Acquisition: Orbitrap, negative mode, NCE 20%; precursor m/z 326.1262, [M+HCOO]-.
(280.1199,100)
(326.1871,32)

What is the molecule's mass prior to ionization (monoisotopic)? 281.1277. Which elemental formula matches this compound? C15H15N5O. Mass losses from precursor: CH2O2 (formic acid from the adduct) to 280.1199. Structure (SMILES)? OCCn1cc(Nc2ccnc(-c3ccccc3)n2)cn1.
